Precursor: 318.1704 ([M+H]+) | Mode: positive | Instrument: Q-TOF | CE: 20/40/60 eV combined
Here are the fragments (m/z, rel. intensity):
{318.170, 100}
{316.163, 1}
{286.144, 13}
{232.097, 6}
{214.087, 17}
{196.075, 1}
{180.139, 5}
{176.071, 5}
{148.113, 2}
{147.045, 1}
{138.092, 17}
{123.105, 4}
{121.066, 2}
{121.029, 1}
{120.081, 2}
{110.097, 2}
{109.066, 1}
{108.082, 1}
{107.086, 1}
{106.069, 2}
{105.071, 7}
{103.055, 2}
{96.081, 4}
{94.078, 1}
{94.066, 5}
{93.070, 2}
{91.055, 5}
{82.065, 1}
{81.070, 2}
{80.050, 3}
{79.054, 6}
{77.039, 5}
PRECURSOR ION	C18H24NO4+
FRAGMENTS	286.144 C17H20NO3+; 214.087 C13H12NO2+; 138.092 C8H12NO+
FORMULA	C18H23NO4
SMILES	COC1C2CC3CN(CCOc4cccc(C(=O)O)c4)C1C3C2
